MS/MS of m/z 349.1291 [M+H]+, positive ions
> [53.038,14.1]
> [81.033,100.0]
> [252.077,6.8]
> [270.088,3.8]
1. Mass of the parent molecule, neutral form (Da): 348.1222
2. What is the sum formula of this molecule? C19H16N4O3
3. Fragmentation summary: 252.077 C14H10N3O2+; 81.033 C5H5O+; 53.038 C4H5+
4. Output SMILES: c1ccccc1-n1nc(C)c2c(=O)c(C(=O)NCc3ccco3)c[nH]c21
5. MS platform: Orbitrap ID-X
6. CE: NCE 60
